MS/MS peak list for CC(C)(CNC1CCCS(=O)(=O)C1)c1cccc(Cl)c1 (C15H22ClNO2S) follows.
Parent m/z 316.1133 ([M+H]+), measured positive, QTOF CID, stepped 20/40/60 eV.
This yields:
strong (>30%): 125.016 316.114
medium (5-30%): 150.060 167.064 133.033
weak (<5%): 103.055 139.032 89.039 99.000
